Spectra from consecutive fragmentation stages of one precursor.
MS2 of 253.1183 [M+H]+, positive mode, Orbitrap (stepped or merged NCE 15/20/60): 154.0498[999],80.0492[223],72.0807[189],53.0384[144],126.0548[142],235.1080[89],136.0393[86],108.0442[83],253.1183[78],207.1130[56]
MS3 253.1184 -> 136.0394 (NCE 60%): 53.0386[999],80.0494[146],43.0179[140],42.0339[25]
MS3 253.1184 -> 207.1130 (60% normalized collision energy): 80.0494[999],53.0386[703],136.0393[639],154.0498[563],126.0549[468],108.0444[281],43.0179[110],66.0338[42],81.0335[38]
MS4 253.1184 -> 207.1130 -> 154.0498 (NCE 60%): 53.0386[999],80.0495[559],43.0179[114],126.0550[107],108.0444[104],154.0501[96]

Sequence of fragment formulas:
C12H17N2O4+ -(C5H11NO2)-> C7H6NO2+
C12H17N2O4+ -(CH2O2)-> C11H15N2O2+
Molecular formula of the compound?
C12H16N2O4
Structure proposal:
CCCN(CC(=O)O)C(=O)c1ccc(C)[nH]c1=O
